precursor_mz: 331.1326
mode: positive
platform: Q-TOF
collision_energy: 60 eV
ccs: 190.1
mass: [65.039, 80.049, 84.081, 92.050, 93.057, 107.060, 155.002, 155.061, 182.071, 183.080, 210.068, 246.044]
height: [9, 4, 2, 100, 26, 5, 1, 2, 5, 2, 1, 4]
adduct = [M+H]+
neutral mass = 330.1247
precursor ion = C17H20ClN4O+
fragments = 246.044 C12H9ClN3O+, 182.071 C11H8N3+, 107.060 C6H7N2+, 92.050 C6H6N+, 65.039 C5H5+
neutral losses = C5H11N (piperidine) to 246.044
diagnostic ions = 84.081 = tetrahydropyridinium (piperidine type)
formula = C17H19ClN4O
rdbe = 10
groups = amide; aniline nitrogen; pyridine; piperidine; aryl chloride
smiles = C1CCCN(C(=O)c2cnc(NCc3cccnc3)c(Cl)c2)C1
name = 3-chloro-5-(piperidine-1-carbonyl)-N-[(pyridin-3-yl)methyl]pyridin-2-amine
